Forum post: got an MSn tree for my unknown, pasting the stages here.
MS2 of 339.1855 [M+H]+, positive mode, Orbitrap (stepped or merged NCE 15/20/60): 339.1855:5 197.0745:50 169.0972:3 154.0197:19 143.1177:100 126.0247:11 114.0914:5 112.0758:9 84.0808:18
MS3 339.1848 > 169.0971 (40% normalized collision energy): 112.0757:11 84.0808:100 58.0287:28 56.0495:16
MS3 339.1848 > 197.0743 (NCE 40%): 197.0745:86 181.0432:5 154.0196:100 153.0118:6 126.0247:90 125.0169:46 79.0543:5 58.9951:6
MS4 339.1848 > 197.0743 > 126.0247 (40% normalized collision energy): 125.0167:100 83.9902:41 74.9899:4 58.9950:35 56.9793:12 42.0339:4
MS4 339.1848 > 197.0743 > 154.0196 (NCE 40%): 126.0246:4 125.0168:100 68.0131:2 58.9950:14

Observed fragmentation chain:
C16H27N4O2S+ -(C8H14N2S)-> C8H13N2O2+
C16H27N4O2S+ -(C7H14N2O)-> C9H13N2OS+ -(C4H7O)-> C5H6N2S+
C16H27N4O2S+ -(C7H14N2O)-> C9H13N2OS+ -(C3H7)-> C6H6N2OS+
Top-ranked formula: C16H26N4O2S. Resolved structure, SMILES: CNC(=O)C1CCCN(C(=O)Nc2sc(C)nc2CC(C)C)C1.
